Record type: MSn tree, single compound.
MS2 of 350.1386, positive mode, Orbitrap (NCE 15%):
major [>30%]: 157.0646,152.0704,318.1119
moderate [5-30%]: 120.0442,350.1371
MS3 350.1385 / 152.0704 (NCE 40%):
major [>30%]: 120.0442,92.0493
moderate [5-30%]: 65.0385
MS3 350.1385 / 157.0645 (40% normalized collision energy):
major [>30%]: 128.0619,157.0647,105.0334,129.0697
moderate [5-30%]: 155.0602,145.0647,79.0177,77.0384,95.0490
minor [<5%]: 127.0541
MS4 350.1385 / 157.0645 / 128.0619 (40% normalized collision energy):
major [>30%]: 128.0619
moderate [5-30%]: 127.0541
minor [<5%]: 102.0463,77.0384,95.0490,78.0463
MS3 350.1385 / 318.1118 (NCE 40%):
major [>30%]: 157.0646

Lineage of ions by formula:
C21H20NO4+, minus C13H10O2 gives C8H10NO2+
C21H20NO4+, minus C10H11NO3 gives C11H9O+, minus CHO gives C10H8+
C21H20NO4+, minus CH4O gives C20H16NO3+
Adduct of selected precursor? [M+H]+. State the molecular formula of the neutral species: C21H19NO4. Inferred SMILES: COC(=O)c1ccccc1NC(=O)CCc1ccc(-c2ccccc2)o1.
